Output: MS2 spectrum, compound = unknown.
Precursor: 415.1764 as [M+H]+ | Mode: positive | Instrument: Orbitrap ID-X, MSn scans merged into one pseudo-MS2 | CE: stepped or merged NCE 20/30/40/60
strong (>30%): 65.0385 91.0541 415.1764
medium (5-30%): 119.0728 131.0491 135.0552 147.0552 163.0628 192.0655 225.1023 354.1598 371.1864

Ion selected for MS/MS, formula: C24H23N4O3+. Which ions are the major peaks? 371.1864 C23H23N4O+, 192.0655 C10H10NO3+, 163.0628 C9H9NO2+, 131.0491 C9H7O+, 119.0728 C8H9N+, 91.0541 C7H7+. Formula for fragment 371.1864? C23H23N4O+. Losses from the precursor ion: CO2 (carbon dioxide) to 371.1864. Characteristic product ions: 91.0541 = benzyl/tropylium. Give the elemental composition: C24H22N4O3. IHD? 16. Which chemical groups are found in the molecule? amide; carbamate; benzene ring; pyridine. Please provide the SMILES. CC(NC(=O)OCc1ccccc1)c1ccc(C(=O)Nc2ccnc3[nH]ccc23)cc1.
